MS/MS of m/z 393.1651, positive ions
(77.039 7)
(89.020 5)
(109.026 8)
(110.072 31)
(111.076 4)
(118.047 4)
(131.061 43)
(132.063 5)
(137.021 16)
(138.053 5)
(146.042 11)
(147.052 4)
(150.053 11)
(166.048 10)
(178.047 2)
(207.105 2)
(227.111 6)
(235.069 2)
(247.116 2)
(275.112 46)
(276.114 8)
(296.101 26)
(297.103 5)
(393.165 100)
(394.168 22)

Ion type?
[M+H]+
Possible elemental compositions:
C18H19F3N6O (+1.5 ppm), C19H30ClFO3S (-2.5 ppm), C12H21FN8O6 (+2.6 ppm), C16H26F5O3P (+9.8 ppm); 130 CHNOPSFCl formulas within 10 ppm
From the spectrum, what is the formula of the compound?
C18H19F3N6O
Elemental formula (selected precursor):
C18H20F3N6O+
Give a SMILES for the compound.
CCc1nc(CN2CCC(c3nc(-c4ccccc4)no3)(C(F)(F)F)C2)n[nH]1
Instrument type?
Bruker timsTOF Pro 2
Energy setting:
20/40/60 eV combined
Collision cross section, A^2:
187.0
